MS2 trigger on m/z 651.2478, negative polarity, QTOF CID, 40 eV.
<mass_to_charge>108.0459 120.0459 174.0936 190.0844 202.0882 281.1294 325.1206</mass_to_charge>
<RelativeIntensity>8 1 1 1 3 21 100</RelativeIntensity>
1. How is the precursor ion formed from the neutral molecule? [2M-H]-
2. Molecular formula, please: C18H18N2O4
3. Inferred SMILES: O=C(O)c1ccc(C(=O)N2CCC(OCc3ccncc3)C2)cc1
